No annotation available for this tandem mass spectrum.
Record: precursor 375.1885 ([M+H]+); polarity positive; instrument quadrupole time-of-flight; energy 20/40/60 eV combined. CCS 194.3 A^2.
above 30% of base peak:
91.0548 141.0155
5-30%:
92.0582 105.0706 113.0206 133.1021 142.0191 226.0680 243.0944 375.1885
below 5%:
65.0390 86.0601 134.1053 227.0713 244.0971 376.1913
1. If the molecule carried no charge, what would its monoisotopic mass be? 374.1806
2. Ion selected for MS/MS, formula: C21H25F2N2O2+
3. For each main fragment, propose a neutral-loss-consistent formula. 243.0944 C11H13F2N2O2+, 226.0680 C11H10F2NO2+, 141.0155 C7H3F2O+, 113.0206 C6H3F2+
4. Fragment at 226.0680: C11H10F2NO2+
5. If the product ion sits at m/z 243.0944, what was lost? C10H12
6. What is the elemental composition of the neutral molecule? C21H24F2N2O2
7. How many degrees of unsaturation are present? 10
8. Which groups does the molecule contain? amide; benzene ring; aryl fluoride
9. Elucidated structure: CC(C)C(NC(=O)CCCNC(=O)c1ccc(F)cc1F)c1ccccc1
